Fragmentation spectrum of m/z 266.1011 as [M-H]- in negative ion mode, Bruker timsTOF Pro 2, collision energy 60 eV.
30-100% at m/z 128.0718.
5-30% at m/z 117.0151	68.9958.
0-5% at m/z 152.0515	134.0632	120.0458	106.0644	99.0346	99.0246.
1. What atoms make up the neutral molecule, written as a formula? C11H16F3NO3
2. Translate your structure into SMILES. CC(CC(=O)N1CCCCC1C(=O)O)C(F)(F)F
